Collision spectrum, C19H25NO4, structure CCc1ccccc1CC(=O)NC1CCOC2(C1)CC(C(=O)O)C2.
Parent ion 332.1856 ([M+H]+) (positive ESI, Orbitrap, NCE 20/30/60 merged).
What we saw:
strong (>30%): 93.0699 119.0858 164.1071
medium (5-30%): 55.0179 55.0543 56.0495 74.0600 91.0544 95.0494 105.0699 121.0648 151.0754 202.1230 314.1757 332.1852
weak (<5%): 117.0703
